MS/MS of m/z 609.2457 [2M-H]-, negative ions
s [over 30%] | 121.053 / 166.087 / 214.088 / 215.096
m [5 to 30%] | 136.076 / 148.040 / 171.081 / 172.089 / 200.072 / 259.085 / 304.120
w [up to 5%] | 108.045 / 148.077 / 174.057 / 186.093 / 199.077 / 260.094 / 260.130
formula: C16H19NO5
fragments: 304.120 C16H18NO5-; 215.096 C13H13NO2-; 214.088 C13H12NO2-; 200.072 C12H10NO2-; 166.087 C9H12NO2-; 148.040 C8H6NO2-; 136.076 C8H10NO-; 121.053 C7H7NO-
smiles: Cc1cc(NC(=O)C23CC(C(=O)O)(C2)C3)ccc1OCCO
instrument: Bruker timsTOF Pro 2
collision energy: 60 eV
ccs: 268.7
